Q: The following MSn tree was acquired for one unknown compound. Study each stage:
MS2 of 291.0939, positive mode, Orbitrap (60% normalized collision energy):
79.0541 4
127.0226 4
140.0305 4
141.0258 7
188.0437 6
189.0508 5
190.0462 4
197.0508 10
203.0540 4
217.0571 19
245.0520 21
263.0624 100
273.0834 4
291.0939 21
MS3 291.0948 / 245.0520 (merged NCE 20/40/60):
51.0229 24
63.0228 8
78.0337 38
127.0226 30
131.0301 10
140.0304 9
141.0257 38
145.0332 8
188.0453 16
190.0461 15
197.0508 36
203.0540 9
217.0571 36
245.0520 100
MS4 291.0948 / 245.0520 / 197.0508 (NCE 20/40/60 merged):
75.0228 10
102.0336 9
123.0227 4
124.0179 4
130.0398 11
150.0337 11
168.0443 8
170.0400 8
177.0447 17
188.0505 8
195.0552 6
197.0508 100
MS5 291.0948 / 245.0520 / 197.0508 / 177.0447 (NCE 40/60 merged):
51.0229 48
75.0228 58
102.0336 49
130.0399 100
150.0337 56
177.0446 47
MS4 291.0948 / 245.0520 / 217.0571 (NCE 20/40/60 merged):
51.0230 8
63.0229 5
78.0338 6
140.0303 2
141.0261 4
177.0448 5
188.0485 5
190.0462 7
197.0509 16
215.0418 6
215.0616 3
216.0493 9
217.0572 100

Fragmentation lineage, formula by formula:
C15H13F2N2O2+, minus C2H6O gives C13H7F2N2O+, minus CHFO gives C12H6FN2+, minus FH gives C12H5N2+
C15H13F2N2O2+, minus C2H6O gives C13H7F2N2O+, minus CO gives C12H7F2N2+
1. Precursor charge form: [M+H]+
2. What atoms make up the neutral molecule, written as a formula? C15H12F2N2O2
3. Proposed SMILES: O=C(O)c1nn(-c2ccc(F)cc2F)c2c1C1CCC2C1
